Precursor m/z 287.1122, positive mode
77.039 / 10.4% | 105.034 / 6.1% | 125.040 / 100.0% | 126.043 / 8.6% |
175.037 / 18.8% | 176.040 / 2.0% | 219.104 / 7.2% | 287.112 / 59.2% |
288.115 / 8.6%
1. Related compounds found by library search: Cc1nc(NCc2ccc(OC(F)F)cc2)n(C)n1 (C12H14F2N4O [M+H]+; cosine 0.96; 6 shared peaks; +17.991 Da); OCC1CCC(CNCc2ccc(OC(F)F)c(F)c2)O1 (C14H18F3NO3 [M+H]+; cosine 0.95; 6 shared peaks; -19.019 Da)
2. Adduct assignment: [M+H]+
3. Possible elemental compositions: C11H20F2O4S (-0.4 ppm), C12H13F3N4O (+2.7 ppm), C11H24Cl2N2S (+4.2 ppm); 35 CHNOPSFCl formulas within 10 ppm
4. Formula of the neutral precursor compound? C12H13F3N4O
5. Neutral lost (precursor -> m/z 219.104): CH2F2O
6. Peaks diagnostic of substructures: 77.039 = phenyl
7. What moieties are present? benzene ring; aryl fluoride
8. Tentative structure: Cc1nc(NCc2ccc(OC(F)F)c(F)c2)n(C)n1
9. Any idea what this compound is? N-{[4-(difluoromethoxy)-3-fluorophenyl]methyl}-1,3-dimethyl-1H-1,2,4-triazol-5-amine
10. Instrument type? Bruker timsTOF Pro 2
11. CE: 20/40/60 eV combined
12. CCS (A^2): 159.2
